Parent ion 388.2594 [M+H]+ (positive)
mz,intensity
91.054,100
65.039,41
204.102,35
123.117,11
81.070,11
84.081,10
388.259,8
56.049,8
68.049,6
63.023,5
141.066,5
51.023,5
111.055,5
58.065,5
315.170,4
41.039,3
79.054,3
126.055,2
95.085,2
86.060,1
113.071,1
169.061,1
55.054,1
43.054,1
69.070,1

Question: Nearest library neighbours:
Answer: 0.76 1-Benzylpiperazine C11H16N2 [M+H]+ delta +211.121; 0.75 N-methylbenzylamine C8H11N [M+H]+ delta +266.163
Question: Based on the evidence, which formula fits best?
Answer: C22H33N3O3
Question: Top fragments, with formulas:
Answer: 204.102 C12H14NO2+, 91.054 C7H7+, 65.039 C5H5+
Question: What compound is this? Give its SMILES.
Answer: CC1OCC(=O)N(Cc2ccccc2)C1C(=O)NC1CC(C)(C)NC(C)(C)C1
Question: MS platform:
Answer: Orbitrap ID-X, MSn scans merged into one pseudo-MS2
Question: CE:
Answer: merged NCE 20/30/40/60
